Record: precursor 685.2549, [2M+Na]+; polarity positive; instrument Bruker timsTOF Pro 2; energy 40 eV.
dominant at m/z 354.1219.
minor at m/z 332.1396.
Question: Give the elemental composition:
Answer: C20H17N3O2
Question: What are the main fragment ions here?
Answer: 354.1219 C20H17N3NaO2+
